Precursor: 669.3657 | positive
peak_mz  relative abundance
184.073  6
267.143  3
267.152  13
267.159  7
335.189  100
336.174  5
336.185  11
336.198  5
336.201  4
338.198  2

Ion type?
[2M+H]+
State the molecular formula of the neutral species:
C20H22N4O
Resolved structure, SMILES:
Cc1ccc2nc(C)cc(C(=O)N3CCCC(n4ccnc4)C3)c2c1
Instrument:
Bruker timsTOF Pro 2
Which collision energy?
40 eV
CCS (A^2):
252.3
